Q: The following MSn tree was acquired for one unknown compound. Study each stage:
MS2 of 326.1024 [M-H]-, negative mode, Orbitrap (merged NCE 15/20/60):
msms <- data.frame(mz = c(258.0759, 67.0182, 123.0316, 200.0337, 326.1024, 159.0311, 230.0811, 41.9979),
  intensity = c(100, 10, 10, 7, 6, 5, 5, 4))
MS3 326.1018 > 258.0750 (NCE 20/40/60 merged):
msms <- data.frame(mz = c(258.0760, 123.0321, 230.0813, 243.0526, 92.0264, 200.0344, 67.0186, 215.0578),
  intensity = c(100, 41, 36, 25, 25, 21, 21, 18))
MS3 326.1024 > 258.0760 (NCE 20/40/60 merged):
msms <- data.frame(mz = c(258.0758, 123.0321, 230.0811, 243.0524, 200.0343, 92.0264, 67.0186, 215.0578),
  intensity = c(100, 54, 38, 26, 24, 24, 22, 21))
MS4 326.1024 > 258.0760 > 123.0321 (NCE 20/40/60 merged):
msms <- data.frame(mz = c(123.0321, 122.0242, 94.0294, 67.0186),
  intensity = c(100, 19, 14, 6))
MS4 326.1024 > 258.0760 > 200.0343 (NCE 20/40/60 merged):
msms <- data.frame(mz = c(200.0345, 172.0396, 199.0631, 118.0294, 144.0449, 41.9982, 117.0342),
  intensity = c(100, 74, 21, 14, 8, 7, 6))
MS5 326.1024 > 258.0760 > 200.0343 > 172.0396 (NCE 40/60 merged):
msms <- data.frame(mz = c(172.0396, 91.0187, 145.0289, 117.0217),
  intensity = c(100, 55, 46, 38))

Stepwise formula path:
C18H16NO5- -(C4H4O)-> C14H12NO4- -(C8H7O2)-> C6H5NO2-
C18H16NO5- -(C4H4O)-> C14H12NO4- -(C3H6O)-> C11H6NO3- -(CO)-> C10H6NO2-
FORMULA: C18H17NO5
SMILES: COc1ccc(C(=O)NCC(O)(c2ccoc2)c2ccco2)cc1
